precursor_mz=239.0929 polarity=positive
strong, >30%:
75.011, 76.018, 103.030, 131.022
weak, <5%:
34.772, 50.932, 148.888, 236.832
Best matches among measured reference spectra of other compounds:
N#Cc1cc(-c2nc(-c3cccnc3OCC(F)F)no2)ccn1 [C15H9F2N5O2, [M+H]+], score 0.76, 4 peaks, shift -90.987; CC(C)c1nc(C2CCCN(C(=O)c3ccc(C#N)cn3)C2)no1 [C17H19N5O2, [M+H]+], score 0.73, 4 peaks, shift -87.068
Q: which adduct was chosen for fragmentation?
[M+H-CH3OH]+
What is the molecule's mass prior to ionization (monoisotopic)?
270.1117
Possible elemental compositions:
C14H14N4O2 (+0.6 ppm), C10H19FO7 (+1.3 ppm), C9H17F3N4S (-2.8 ppm), C11H18ClF3N2 (+2.9 ppm), C7H19N4O5P (+9.4 ppm); 23 CHNOPSFCl formulas within 10 ppm
Which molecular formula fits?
C14H14N4O2
Structure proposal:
COC(C)(c1noc(-c2ccc(C#N)nc2)n1)C1CC1
MS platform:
Bruker timsTOF Pro 2
Energy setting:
60 eV
CCS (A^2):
154.9
